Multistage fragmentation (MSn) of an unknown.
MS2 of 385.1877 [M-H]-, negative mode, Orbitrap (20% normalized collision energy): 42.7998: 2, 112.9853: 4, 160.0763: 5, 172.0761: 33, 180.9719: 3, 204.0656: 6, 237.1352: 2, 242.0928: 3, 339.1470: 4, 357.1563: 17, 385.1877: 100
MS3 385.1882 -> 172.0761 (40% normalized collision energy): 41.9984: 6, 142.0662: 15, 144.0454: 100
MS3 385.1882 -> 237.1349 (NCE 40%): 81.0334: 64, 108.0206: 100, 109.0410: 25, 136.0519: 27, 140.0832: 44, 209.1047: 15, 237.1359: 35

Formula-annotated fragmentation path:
C20H25N4O4- -(C9H15N3O3)-> C11H10NO-
C20H25N4O4- -(C9H8O2)-> C11H17N4O2-
formula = C20H26N4O4
smiles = CCOc1ccccc1C(=O)N1CCCC1C(=O)Nc1cnn(CCOC)c1
